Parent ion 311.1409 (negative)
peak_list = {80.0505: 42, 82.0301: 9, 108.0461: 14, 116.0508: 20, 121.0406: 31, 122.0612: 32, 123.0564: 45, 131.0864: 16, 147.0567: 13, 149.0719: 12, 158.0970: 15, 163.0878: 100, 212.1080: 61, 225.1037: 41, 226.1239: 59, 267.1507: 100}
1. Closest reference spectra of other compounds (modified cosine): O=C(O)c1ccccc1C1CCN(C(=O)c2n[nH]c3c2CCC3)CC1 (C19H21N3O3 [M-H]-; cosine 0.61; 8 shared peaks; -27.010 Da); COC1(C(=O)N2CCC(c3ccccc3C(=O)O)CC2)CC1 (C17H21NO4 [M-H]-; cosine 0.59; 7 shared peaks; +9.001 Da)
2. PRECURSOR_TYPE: [M-H]-
3. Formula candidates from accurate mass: C18H20N2O3 (+2.5 ppm), C16H25O4P (-2.8 ppm), C12H21N6O2P (+5.8 ppm), C15H21F5O (-9.9 ppm); 36 CHNOPSFCl formulas within 10 ppm
4. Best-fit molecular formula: C18H20N2O3
5. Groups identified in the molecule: carboxylic acid, amide, benzene ring, pyrrolidine
6. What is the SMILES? CC1CC(c2ccccc2)CN1C(=O)c1ccc(C(=O)O)n1C
7. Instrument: Bruker timsTOF Pro 2
8. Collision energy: 40 eV
9. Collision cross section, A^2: 188.9
